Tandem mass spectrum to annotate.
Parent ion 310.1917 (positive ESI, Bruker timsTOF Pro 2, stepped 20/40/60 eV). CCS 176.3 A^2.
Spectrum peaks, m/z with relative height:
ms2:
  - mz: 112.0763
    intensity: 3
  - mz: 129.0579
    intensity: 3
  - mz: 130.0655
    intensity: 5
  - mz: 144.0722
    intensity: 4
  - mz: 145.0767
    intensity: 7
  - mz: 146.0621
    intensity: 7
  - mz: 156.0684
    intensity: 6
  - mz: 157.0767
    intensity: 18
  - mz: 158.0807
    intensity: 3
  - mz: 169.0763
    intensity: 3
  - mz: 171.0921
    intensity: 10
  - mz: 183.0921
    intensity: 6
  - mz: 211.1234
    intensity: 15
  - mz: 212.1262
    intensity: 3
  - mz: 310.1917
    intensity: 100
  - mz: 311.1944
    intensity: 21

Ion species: [M+H]+. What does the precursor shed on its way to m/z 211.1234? C5H9NO. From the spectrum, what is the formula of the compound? C19H23N3O. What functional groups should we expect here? amide; aniline nitrogen; benzene ring; pyridine; piperidine. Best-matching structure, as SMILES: n1ccc(N2CCCC(C(=O)NCC3CC3)C2)c2ccccc12.
